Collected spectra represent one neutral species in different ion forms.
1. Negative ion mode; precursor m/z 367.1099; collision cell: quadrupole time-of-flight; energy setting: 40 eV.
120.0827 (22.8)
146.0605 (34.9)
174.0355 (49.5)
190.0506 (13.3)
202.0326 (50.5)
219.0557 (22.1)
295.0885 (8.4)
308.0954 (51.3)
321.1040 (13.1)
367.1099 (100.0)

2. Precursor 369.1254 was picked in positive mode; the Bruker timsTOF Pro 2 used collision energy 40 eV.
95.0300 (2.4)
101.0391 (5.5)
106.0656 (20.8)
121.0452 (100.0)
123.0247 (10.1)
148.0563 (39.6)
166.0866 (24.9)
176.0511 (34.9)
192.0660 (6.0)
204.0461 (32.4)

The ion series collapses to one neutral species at 368.1172 from 367.1099 as [M-H]-, 368.1181 from 369.1254 as [M+H]+.
1. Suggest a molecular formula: C20H17FN2O4
2. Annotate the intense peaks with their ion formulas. from the [M+H]+ precursor, 204.0461 C11H7FNO2+, 176.0511 C10H7FNO+, 166.0866 C9H12NO2+, 148.0563 C9H7FN+, 106.0656 C7H8N+
3. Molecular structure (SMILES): C(Cc1ccc(NC(=O)Cc2coc(-c3ccc(F)cc3)n2)cc1)C(=O)O
